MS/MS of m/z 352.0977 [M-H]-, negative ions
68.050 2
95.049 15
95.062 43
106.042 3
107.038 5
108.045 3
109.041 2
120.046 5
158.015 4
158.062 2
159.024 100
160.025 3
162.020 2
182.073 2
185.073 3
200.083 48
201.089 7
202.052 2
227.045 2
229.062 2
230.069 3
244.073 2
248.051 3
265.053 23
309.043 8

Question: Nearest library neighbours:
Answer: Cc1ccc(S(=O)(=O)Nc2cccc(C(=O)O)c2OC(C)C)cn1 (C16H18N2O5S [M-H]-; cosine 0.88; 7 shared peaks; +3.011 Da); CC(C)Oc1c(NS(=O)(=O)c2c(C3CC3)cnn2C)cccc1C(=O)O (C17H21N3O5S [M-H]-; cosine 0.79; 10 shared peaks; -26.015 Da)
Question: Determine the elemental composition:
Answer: C15H19N3O5S
Question: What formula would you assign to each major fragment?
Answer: 309.043 C12H11N3O5S-, 120.046 C7H6NO-, 107.038 C6H5NO-, 95.062 C5H7N2-, 95.049 C6H7O-
Question: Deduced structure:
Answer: Cc1cnn(C)c1S(=O)(=O)Nc1cccc(C(=O)O)c1OC(C)C
Question: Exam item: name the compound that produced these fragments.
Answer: 3-(1,4-dimethyl-1H-pyrazole-5-sulfonamido)-2-(propan-2-yloxy)benzoic acid
Question: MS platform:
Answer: Bruker timsTOF Pro 2
Question: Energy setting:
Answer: 40 eV
Question: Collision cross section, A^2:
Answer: 175.6
